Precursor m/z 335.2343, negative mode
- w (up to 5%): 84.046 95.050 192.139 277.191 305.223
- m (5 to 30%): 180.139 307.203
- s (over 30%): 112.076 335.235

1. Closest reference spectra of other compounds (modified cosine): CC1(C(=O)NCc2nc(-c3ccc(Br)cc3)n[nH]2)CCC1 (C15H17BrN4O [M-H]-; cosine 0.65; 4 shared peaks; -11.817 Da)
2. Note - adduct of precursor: [M-H]-
3. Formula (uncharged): C19H32N2O3
4. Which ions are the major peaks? 307.203 C17H27N2O3-; 305.223 C18H29N2O2-; 192.139 C12H18NO-; 180.139 C11H18NO-; 112.076 C6H10NO-
5. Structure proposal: CC1(C(=O)NCC2(CNC(=O)C3(C)CCC3)CCOCC2)CCC1
6. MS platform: Bruker timsTOF Pro 2
7. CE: 40 eV
8. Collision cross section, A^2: 185.9
